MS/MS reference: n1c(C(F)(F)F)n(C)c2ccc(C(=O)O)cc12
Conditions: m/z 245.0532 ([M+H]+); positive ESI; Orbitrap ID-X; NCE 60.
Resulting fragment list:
strong (>30%): 131.0602 [C8H7N2+] 132.0681 [C8H8N2+] 159.0552 [C9H7N2O+] 181.0572 [C9H7F2N2+] 199.0477 [C9H6F3N2+] 225.0471 [C10H7F2N2O2+]
medium (5-30%): 83.0290 92.0493 113.0396 123.0352 130.0525 [C8H6N2+] 140.0306 160.0369 161.0509 [C9H6FN2+] 165.0458 166.0337 [C8H4F2N2+] 176.0580 [C9H8N2O2+] 179.0415 [C9H5F2N2+] 193.0208 [C9H3F2N2O+]
